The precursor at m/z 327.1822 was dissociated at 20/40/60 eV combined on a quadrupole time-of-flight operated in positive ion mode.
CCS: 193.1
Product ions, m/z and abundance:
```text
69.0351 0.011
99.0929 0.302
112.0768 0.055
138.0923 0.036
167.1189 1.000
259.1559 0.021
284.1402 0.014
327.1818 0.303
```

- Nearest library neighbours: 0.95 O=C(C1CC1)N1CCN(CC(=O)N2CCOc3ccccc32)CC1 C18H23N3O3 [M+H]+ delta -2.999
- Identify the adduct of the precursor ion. [M+H]+
- Formula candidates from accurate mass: C13H25F3N4S (-0.9 ppm), C15H23FN4O3 (-1.5 ppm), C18H22N4O2 (+2.0 ppm), C15H28F2O3S (+6.7 ppm); 33 CHNOPSFCl formulas within 10 ppm
- Elemental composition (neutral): C18H22N4O2
- What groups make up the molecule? amide, tertiary amine, nitrile, benzene ring, piperazine
- Which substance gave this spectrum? N-(4-cyanophenyl)-3-(4-cyclopropanecarbonylpiperazin-1-yl)propanamide
- Identify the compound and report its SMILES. N#Cc1ccc(NC(=O)CCN2CCN(C(=O)C3CC3)CC2)cc1
